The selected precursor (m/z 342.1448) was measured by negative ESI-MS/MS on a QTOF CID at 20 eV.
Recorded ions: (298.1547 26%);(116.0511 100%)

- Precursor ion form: [M-H]-
- Possible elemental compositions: C13H21F4N3O3 (+0.5 ppm), C19H22FN3S (+0.7 ppm), C18H21N3O4 (-3.3 ppm), C13H27ClFN3O2S (+7.1 ppm); 50 CHNOPSFCl formulas within 10 ppm
- Formula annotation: C18H21N3O4
- Annotate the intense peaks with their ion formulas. 298.1547 C17H20N3O2-
- Name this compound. 3-[3-(ethoxymethyl)pyrrolidine-1-carbonyl]-1-phenyl-1H-pyrazole-5-carboxylic acid
- Annotated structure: CCOCC1CCN(C(=O)c2cc(C(=O)O)n(-c3ccccc3)n2)C1
